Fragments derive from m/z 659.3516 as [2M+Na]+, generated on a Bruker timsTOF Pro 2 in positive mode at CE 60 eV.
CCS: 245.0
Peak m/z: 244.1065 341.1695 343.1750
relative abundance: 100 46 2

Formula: C15H22N6O2
Groups: alcohol, piperidine, pyrimidine
Smiles: CCOc1cc(N2CCCC(O)(Cc3nncn3C)C2)ncn1
Name: 1-(6-ethoxypyrimidin-4-yl)-3-[(4-methyl-4H-1,2,4-triazol-3-yl)methyl]piperidin-3-ol
